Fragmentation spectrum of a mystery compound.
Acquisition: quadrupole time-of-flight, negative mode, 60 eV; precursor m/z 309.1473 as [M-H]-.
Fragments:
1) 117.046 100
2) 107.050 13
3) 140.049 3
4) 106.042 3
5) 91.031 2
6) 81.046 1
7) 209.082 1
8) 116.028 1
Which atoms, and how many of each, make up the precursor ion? C16H17N6O-
Neutral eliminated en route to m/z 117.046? C9H12N4O
Q: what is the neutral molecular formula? C16H18N6O
SMILES: CN1CCN(C(=O)c2n[nH]c3ccccc23)CC1c1ncc[nH]1
